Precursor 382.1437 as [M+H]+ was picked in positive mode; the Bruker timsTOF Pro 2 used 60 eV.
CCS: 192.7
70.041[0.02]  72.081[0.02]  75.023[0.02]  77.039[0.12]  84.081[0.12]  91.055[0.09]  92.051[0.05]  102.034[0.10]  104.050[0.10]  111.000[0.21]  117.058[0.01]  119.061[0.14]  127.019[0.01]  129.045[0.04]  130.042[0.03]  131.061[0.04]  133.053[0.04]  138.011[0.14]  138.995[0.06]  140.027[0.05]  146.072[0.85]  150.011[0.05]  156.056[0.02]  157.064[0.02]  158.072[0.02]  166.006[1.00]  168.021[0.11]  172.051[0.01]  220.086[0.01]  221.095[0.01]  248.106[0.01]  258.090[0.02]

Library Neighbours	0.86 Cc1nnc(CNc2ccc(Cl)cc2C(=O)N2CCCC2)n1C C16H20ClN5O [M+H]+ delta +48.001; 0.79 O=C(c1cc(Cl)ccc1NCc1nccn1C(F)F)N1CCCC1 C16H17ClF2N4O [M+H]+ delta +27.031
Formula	C20H20ClN5O
Precursor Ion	C20H21ClN5O+
Fragments	166.006 C8H5ClNO+; 146.072 C8H8N3+; 138.011 C7H5ClN+; 111.000 C6H4Cl+; 77.039 C6H5+
Diagnostic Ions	77.039 = phenyl
Groups	amide, aniline nitrogen, benzene ring, pyrrolidine, aryl chloride
Smiles	O=C(c1cc(Cl)ccc1NCc1ncnn1-c1ccccc1)N1CCCC1
